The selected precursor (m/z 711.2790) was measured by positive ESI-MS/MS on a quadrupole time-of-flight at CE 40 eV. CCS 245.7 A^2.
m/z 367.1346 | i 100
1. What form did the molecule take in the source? [2M+Na]+
2. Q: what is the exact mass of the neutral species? 344.1449
3. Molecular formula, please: C18H18F2N4O
4. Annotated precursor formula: C36H36F4N8NaO2+
